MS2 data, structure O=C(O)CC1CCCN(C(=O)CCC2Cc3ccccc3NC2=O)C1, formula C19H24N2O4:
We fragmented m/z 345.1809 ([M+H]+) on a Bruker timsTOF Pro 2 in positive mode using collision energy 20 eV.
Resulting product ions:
above 30% of base peak	202.0871,144.1024,345.1824
5-30%	174.0923
CCS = 183.4
